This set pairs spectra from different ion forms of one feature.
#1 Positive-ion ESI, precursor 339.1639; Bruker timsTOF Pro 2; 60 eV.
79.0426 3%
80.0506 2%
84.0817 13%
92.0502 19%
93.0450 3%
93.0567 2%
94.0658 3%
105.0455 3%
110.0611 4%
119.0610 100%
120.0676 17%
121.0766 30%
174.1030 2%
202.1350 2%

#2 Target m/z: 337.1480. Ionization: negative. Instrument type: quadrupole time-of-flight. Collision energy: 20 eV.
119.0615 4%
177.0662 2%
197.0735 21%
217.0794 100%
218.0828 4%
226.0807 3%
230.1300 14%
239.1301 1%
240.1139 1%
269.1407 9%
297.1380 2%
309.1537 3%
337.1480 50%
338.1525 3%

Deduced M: 338.1566 from 339.1639 as [M+H]+; 338.1553 from 337.1480 as [M-H]-.
{"formula": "C16H20F2N4O2", "fragments": "from the [M-H]- precursor, 269.1407 C15H17N4O-, 230.1300 C13H16N3O-, 217.0794 C9H11F2N2O2-, 197.0735 C9H10FN2O2-, 119.0615 C7H7N2-", "smiles": "C1CC1c1nccc(C(=O)N2CCCCC2C(=O)NCC(F)F)n1"}
